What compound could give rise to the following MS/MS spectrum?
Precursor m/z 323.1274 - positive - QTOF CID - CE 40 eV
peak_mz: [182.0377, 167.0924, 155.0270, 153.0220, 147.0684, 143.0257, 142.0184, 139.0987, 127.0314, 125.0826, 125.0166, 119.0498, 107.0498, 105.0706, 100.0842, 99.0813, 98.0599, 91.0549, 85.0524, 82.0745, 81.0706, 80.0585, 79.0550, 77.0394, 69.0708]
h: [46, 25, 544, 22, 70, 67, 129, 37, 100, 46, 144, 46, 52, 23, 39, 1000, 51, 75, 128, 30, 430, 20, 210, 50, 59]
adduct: [M+H]+
formula: C15H19ClN4O2
smiles: Cc1ccc(OCc2nnnn2CC2CCOCC2)c(Cl)c1
name: 5-[(2-chloro-4-methylphenoxy)methyl]-1-[(oxan-4-yl)methyl]-1H-1,2,3,4-tetrazole
